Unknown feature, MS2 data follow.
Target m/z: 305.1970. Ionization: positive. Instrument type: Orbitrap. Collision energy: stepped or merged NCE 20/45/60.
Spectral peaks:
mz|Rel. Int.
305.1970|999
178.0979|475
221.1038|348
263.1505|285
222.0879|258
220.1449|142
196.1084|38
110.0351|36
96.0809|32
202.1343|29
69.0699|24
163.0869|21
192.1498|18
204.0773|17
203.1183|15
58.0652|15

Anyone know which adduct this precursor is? [M+H]+
Best-fit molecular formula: C16H24N4O2
Deduced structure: CCCn1c(=O)c2[nH]c(C3CCCC3)nc2n(CCC)c1=O
Name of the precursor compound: 1,3-dipropyl-8-cyclopentylxanthine [dpcpx]
